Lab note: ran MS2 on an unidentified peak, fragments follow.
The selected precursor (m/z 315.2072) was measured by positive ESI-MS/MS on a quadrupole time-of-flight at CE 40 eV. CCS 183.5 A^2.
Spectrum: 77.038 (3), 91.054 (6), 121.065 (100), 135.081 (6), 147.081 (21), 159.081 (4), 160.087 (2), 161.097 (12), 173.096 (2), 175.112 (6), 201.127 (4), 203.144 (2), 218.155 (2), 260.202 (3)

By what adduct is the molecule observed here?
[M+H]+
Formula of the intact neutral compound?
C19H26N2O2
Compound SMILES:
COc1ccc(CCC2CCN(C(=O)C(C)(C)C#N)CC2)cc1
